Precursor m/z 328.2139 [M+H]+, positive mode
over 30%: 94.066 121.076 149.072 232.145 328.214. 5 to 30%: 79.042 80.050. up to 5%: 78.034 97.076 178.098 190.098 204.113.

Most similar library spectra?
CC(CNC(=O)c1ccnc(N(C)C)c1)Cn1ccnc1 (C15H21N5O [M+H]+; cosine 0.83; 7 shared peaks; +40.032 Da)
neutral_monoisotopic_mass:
327.2059
Elemental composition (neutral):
C18H25N5O
Precursor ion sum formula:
C18H26N5O+
What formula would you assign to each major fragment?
149.072 C8H9N2O+; 121.076 C7H9N2+; 94.066 C6H8N+
Please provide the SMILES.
c1c(C)nn(C2CCCN(C(=O)c3ccnc(N(C)C)c3)C2)c1C
Instrument:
Bruker timsTOF Pro 2
Collision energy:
20/40/60 eV combined
CCS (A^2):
181.2
